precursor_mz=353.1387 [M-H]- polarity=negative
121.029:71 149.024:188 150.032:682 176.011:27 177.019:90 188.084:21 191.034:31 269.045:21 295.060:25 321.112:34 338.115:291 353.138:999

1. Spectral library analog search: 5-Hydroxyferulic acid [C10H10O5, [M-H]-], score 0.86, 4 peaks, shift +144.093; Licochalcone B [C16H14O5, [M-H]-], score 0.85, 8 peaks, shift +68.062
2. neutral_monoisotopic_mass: 354.1467
3. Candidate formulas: C9H22F4N6O2S (-0.4 ppm), C22H23FOS (+1.7 ppm), C21H22O5 (-2.1 ppm), C15H27ClO7 (+4.1 ppm), C14H27O8P (+4.6 ppm); 38 CHNOPSFCl formulas within 5 ppm
4. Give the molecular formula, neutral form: C21H22O5
5. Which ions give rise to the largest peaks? 338.115 C20H18O5-, 177.019 C9H5O4-, 150.032 C8H6O3-, 149.024 C8H5O3-, 121.029 C7H5O2-
6. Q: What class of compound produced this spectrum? Chalcones and dihydrochalcones
7. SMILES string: COc1c(C=CC(=O)c2ccc(O)c(CC=C(C)C)c2)ccc(O)c1O
8. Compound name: Licochalcone D
9. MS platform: Orbitrap ID-X
10. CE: NCE 20/30/60 merged
